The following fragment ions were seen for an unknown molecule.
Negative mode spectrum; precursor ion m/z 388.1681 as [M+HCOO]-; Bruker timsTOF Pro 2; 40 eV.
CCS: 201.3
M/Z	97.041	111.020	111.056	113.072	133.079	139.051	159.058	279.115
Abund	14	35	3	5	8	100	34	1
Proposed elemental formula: C19H22FN3O2
Give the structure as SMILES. CC(NC(=O)NC1CC1c1ccc2ccccc2c1)C(=O)NCCF
